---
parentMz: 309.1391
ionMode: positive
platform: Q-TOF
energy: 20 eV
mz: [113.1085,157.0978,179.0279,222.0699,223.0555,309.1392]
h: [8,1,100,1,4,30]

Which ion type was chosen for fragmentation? [M+H]+. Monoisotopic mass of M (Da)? 308.1307. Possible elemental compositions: C14H17F5N2 (+2.1 ppm), C11H19ClF2N6 (-3.1 ppm), C14H20N4O2S (+3.7 ppm), C13H24O6S (+8.0 ppm), C16H21ClN2O2 (+8.7 ppm); 36 CHNOPSFCl formulas within 10 ppm. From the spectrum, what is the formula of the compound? C14H20N4O2S. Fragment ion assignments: 179.0279 C8H7N2OS+, 113.1085 C6H13N2+. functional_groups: amide, alcohol, tertiary amine, piperazine, thiophene, pyrazole. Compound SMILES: Cc1nn(C)c2sc(C(=O)N3CCN(CCO)CC3)cc12.
